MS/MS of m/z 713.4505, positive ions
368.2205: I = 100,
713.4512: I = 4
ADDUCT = [2M+Na]+
FORMULA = C21H31NO3
FRAGMENTS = 368.2205 C21H31NNaO3+
RDBE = 7
INSTRUMENT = Bruker timsTOF Pro 2
COLLISION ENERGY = stepped 20/40/60 eV
CCS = 278.4
